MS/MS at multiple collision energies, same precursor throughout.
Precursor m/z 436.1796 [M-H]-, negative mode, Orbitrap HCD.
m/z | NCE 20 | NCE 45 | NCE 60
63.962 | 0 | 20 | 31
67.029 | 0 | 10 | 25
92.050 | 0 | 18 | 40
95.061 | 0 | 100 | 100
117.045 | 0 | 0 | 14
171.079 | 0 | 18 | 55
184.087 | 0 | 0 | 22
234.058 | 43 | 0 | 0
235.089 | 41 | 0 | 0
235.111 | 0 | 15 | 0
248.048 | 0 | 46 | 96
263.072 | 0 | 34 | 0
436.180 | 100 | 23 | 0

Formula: C23H27N5O2S
Class: Sulfanilides
Name: 1-ETHYL-N-{3-[2-(1-PROPYL-1H-1,3-BENZODIAZOL-2-YL)ETHYL]PHENYL}-1H-PYRAZOLE-4-SULFONAMIDE
Smiles: CCCn1c(CCc2cccc(NS(=O)(=O)c3cnn(CC)c3)c2)nc2ccccc21
